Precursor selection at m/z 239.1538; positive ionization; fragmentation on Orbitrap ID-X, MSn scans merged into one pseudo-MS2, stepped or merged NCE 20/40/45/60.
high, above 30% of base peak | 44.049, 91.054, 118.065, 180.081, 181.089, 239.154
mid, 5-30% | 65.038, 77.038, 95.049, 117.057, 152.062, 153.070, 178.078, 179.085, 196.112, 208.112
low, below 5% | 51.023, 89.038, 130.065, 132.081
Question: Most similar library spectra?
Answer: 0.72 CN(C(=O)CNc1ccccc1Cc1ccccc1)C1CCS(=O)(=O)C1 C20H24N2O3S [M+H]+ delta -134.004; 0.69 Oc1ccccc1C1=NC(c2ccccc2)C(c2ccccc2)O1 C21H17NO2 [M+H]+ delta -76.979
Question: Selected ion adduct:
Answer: [M+H]+
Question: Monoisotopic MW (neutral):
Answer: 238.1470
Question: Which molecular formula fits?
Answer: C16H18N2
Question: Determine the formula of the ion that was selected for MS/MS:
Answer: C16H19N2+
Question: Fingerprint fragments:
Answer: 91.054 = benzyl/tropylium; 77.038 = phenyl
Question: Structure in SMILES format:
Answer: CN1Cc2c(N)cccc2C(c2ccccc2)C1
Question: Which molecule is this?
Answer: Nomifensine
